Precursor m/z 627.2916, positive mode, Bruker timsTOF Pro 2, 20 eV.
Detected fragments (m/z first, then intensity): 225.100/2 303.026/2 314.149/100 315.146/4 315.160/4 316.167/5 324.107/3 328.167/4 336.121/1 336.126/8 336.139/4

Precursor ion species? [2M+H]+
Chemical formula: C17H19N3O3
Which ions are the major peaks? 314.149 C17H20N3O3+
